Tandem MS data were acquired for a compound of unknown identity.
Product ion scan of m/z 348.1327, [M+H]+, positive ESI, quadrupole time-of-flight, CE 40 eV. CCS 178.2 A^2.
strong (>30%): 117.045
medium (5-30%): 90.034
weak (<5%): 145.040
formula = C18H16F3N3O
smiles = O=C(c1ccc(C#N)c(C)n1)N(CC(F)(F)F)c1cccc(C)c1C
